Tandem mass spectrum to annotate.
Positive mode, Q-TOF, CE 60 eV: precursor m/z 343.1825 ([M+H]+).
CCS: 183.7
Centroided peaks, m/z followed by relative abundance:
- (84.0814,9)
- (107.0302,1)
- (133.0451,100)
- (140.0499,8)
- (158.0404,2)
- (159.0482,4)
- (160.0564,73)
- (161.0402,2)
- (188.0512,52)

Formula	C20H23FN2O2
Smiles	c1cc(-c2c[nH]cc2C(=O)N2CCC(OC3CCC3)CC2)ccc1F
